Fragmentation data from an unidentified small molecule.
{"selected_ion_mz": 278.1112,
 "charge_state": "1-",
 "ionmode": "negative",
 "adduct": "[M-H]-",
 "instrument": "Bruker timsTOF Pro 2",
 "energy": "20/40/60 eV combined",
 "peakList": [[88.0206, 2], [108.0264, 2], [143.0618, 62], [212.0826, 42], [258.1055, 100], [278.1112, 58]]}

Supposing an [M-H]- ion, M works out to 278.1112 + 1.0073 = 279.1185 Da.
Taking C14H15F2N3O from the 18 candidates at 10 ppm (+0.6 ppm error, RDBE 8).
Annotated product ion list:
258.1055 C14H13FN3O-, loss of hydrogen fluoride (FH)
212.0826 C12H10N3O-, loss of C2H4F2
143.0618 C9H7N2-, loss of C5H7F2NO
Which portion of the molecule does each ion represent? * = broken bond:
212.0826 *C(=O)NCCNc1ccc2ccccc2n1
143.0618 *Nc1ccc2ccccc2n1
Annotation: CC(F)(F)C(=O)NCCNc1ccc2ccccc2n1, C14H15F2N3O
